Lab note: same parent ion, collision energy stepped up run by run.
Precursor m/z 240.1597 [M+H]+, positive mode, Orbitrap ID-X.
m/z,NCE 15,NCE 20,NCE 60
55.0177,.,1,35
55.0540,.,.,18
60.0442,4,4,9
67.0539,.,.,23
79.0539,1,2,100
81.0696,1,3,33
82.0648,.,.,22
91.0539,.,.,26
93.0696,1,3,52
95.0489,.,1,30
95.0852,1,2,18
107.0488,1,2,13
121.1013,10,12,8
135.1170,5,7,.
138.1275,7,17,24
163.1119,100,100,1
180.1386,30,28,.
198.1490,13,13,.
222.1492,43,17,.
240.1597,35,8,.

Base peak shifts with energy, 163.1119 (C11H15O+) first, then 79.0539 (C6H7+) at the top of the ramp.
1. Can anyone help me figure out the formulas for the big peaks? 222.1492 C13H20NO2+; 198.1490 C11H20NO2+; 180.1386 C11H18NO+; 163.1119 C11H15O+; 138.1275 C9H16N+; 121.1013 C9H13+; 107.0488 C7H7O+; 95.0852 C7H11+
2. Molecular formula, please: C13H21NO3
3. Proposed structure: C(C=CCC(CC(=O)O)NC(C)=O)=CCCC
4. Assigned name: (5E,7E)-3-acetamidoundeca-5,7-dienoic acid
